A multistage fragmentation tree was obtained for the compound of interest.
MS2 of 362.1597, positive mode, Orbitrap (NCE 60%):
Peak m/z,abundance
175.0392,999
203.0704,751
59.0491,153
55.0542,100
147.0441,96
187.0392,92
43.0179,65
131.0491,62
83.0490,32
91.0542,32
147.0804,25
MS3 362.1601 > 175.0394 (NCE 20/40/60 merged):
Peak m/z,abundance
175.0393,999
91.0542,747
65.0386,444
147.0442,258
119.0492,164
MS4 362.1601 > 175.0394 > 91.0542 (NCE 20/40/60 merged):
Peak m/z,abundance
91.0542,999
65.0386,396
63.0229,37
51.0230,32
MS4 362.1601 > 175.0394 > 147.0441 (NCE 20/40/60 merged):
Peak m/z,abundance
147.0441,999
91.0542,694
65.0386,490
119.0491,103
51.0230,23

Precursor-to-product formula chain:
C19H24NO6+ -(C9H17NO3)-> C10H7O3+ -(C3O3)-> C7H7+
C19H24NO6+ -(C9H17NO3)-> C10H7O3+ -(CO)-> C9H7O2+
State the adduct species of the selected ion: [M+NH4]+
Top-ranked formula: C19H20O6
Ontology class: Coumarins and derivatives / Pyranocoumarins
Can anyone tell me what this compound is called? Qianhucoumarin A
Identify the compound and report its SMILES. O(C(=O)C(C)=CC)C1c2c(ccc3ccc(=O)oc23)OC(C)(C)C1O
Which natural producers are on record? Peucedanum japonicum
